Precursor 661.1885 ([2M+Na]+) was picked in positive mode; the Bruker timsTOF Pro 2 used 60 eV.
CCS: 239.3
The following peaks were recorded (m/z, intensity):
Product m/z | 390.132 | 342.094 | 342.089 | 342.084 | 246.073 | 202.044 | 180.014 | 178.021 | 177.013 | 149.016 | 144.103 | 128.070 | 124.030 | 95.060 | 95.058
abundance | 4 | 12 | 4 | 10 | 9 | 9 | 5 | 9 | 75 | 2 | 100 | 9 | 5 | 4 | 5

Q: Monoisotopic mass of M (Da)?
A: 319.0991
Q: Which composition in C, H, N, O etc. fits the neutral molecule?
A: C15H17N3O3S
Q: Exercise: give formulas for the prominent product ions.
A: 342.089 C15H17N3NaO3S+, 144.103 C7H14NO2+, 128.070 C6H10NO2+
Q: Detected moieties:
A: ester, amide, methoxy, pyridine, pyrrolidine, thiophene
Q: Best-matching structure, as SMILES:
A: COC(=O)CC1CCCN1C(=O)c1sc2ncccc2c1N
